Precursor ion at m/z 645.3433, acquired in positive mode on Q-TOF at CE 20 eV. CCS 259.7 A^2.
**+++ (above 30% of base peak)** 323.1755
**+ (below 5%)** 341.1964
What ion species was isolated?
[2M+H]+
Computed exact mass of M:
322.1681
Proposed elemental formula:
C20H22N2O2
Annotated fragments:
323.1755 C20H23N2O2+
